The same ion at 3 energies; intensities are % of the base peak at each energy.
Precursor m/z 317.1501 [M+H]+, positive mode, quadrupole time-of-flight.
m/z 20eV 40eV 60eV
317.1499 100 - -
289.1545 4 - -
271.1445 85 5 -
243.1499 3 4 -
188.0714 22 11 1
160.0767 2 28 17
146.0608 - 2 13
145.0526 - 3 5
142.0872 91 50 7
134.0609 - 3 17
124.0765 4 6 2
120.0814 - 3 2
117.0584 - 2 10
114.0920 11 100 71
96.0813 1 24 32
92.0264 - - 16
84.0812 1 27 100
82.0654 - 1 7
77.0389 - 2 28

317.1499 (C17H21N2O4+) is most intense at low collision energy but is overtaken by 84.0812 (C5H10N+) at high collision energy.
What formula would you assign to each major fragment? 271.1445 C16H19N2O2+; 188.0714 C11H10NO2+; 160.0767 C10H10NO+; 146.0608 C9H8NO+; 142.0872 C7H12NO2+; 134.0609 C8H8NO+; 117.0584 C8H7N+; 114.0920 C6H12NO+. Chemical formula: C17H20N2O4. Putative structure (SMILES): c1cc(-c2cc(CN3CCCC3(C)C(=O)O)on2)ccc1OC.
